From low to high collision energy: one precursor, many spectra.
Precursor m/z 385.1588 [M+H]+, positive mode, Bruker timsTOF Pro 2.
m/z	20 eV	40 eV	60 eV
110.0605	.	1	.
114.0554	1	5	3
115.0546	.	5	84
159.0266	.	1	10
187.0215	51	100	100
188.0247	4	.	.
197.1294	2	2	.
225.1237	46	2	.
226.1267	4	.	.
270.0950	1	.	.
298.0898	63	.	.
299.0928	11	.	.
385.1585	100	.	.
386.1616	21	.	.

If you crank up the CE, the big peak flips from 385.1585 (C21H25N2O3S+) to 187.0215 (C11H7OS+).
{"fragments": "298.0898 C17H16NO2S+, 225.1237 C11H17N2O3+, 187.0215 C11H7OS+, 159.0266 C10H7S+", "formula": "C21H24N2O3S", "smiles": "O=C(c1ccc(-c2ccccc2)s1)N1CCCC(C(=O)N2CCOCC2)C1"}
